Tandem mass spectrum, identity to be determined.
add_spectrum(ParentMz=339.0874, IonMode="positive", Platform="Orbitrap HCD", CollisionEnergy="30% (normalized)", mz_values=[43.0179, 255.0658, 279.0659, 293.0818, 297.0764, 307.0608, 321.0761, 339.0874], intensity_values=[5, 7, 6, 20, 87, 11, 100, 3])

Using [M+H]+, the arithmetic 339.0874 - 1.0073 gives 338.0801 Da for M.
5 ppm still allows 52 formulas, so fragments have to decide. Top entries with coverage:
C11H16ClFN4O5 +2.4 ppm, 100%
C10H16FN4O6P +2.9 ppm, 100%
C19H14O6 +3.2 ppm, 100%
Rather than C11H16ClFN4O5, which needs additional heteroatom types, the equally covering C19H14O6 is selected (+3.2 ppm, RDBE 13).
Breaking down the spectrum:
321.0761 C19H13O5+, loss of water (H2O)
307.0608 C18H11O5+, loss of CH4O
297.0764 C17H13O5+, loss of C2H2O
293.0818 C18H13O4+, loss of CH2O2
255.0658 C15H11O4+, loss of C4H4O2
Final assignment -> Rabelomycin, C19H14O6, CC1(O)CC(=O)c2c(cc(O)c3c2C(=O)c2cccc(O)c2C3=O)C1
Which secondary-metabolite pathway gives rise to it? Polyketides > Polycyclic aromatic polyketides
Natural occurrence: Streptomyces venezuelae, Streptomyces olivaceus
